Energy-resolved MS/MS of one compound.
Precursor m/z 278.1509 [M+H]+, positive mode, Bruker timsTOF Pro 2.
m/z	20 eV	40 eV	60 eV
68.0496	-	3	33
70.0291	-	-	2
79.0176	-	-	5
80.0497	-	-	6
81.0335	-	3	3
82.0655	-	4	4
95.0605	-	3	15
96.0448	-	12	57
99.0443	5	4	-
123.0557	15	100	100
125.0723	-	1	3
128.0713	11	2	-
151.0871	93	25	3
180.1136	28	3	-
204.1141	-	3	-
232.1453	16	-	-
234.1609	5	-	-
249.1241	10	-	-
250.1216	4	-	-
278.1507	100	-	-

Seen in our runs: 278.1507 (C14H20N3O3+) tops the low-energy scan, 123.0557 (C6H7N2O+) tops the high-energy scan.
Question: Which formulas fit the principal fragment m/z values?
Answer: 249.1241 C13H17N2O3+, 232.1453 C13H18N3O+, 180.1136 C9H14N3O+, 151.0871 C8H11N2O+, 128.0713 C6H10NO2+, 123.0557 C6H7N2O+, 96.0448 C5H6NO+, 95.0605 C5H7N2+
Question: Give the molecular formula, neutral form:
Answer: C14H19N3O3
Question: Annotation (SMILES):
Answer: C1CC1C(C(=O)O)N1CCc2ncnc(OCC)c2C1
